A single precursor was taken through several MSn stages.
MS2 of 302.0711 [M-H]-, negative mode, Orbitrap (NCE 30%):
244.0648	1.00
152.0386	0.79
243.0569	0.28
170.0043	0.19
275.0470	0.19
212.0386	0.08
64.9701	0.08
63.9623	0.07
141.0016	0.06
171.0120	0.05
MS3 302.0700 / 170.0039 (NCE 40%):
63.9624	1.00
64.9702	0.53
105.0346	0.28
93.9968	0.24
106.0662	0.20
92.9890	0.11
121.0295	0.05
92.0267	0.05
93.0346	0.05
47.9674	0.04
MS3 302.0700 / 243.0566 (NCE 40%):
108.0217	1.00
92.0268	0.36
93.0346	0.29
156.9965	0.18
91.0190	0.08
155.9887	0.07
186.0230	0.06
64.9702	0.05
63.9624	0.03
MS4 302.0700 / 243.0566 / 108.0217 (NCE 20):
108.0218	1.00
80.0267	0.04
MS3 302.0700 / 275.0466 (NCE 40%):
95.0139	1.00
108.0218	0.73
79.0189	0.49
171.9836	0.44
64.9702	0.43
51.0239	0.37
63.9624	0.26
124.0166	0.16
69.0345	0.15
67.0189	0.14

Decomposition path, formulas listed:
C12H16NO6S-, minus C5H10NO3 gives C7H6O3S-
C12H16NO6S-, minus C2H3O2 gives C10H13NO4S-, minus C4H9NO2S gives C6H4O2-
C12H16NO6S-, minus C2H3 gives C10H13NO6S-
Write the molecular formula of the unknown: C12H17NO6S. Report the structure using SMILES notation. COCCN(C)S(=O)(=O)c1ccc(C(=O)O)cc1OC.
